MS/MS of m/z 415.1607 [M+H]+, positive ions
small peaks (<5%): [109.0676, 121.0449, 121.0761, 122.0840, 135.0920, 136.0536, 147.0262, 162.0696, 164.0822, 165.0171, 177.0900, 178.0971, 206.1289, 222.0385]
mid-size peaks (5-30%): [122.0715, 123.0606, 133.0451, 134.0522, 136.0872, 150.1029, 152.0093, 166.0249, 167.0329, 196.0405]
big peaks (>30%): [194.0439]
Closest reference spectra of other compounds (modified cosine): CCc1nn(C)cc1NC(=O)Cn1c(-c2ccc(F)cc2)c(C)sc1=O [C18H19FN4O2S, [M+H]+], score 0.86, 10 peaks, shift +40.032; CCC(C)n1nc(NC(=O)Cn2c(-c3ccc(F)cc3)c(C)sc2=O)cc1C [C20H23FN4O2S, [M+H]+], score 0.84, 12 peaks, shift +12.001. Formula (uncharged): C21H23FN4O2S. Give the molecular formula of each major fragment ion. 222.0385 C11H9FNOS+; 206.1289 C11H16N3O+; 194.0439 C10H9FNS+; 178.0971 C9H12N3O+; 150.1029 C8H12N3+; 136.0872 C7H10N3+. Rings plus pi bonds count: 12. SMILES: CCN(CC)c1ccc(NC(=O)Cn2c(-c3ccc(F)cc3)c(C)sc2=O)cn1. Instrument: Bruker timsTOF Pro 2. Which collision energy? 60 eV. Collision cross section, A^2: 207.9.
